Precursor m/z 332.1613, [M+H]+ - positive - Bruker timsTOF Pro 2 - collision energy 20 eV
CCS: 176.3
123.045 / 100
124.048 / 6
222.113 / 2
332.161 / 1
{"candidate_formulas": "C17H27ClFNS (+1.0 ppm), C17H21N3O4 (+2.5 ppm), C14H25ClF3NO2 (+4.3 ppm), C13H27ClFNO5 (-6.5 ppm); 44 CHNOPSFCl formulas within 10 ppm", "formula": "C17H21N3O4", "precursor_ion": "C17H22N3O4+", "smiles": "CCc1occc1C(=O)N1CCOC(C)C1c1nc(C2CC2)no1"}
